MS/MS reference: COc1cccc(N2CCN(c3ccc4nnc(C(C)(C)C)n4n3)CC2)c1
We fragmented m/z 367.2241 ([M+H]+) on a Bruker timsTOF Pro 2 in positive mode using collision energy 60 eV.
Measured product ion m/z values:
# m/z	intensity (%)	annotation
107.0494	27	C7H7O+
108.0564	14
121.0512	100	C5H5N4+
134.0603	33	C8H8NO+
135.0677	21
136.0759	27	C8H10NO+
147.0660	14
148.0762	17	C9H10NO+
150.0915	25	C9H12NO+
161.0815	18	C8H9N4+
177.1129	24	C9H13N4+
CCS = 197.7
